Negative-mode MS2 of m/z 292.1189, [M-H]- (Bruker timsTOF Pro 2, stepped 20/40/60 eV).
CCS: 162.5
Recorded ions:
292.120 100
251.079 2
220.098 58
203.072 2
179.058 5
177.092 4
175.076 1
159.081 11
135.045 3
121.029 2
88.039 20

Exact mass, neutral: 293.1263. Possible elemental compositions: C15H19NO5 (-0.5 ppm), C8H16F5N5O (-4.5 ppm), C8H17ClFN9 (-6.0 ppm), C10H20ClF4N3 (-6.9 ppm), C13H18F3NO3 (+7.8 ppm); 23 CHNOPSFCl formulas within 10 ppm. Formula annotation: C15H19NO5. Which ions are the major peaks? 220.098 C12H14NO3-; 179.058 C9H9NO3-; 177.092 C11H13O2-; 159.081 C11H11O-; 88.039 C3H6NO2-. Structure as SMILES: O=C(CCc1ccc2c(c1)OCCCO2)NCCC(=O)O.
